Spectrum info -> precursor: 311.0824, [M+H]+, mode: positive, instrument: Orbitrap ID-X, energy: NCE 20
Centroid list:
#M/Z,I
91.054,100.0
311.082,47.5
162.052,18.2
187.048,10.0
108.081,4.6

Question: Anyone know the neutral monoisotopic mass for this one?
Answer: 310.0752
Question: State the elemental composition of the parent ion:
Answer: C15H14F3N2S+
Question: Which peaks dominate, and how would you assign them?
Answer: 162.052 C7H7F3N+, 108.081 C7H10N+, 91.054 C7H7+
Question: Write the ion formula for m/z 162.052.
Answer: C7H7F3N+
Question: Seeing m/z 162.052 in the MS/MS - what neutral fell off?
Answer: C8H7NS
Question: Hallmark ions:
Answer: 91.054 = benzyl/tropylium
Question: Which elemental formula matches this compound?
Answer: C15H13F3N2S
Question: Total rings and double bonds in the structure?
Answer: 9
Question: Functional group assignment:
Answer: aniline nitrogen, benzene ring, trifluoromethyl
Question: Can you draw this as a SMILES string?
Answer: c1ccc(C(F)(F)F)cc1NC(=S)NCc1ccccc1
